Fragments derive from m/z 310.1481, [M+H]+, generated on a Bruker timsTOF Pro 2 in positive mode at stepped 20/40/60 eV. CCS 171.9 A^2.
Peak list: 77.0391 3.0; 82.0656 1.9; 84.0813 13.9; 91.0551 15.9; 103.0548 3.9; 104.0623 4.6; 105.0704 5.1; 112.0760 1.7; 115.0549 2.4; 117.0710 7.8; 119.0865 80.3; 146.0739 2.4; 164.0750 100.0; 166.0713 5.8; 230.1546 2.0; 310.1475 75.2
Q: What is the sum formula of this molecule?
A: C16H23NO3S
Q: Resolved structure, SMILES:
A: CCc1cccc(CC(=O)N2CCC(CS(C)(=O)=O)C2)c1
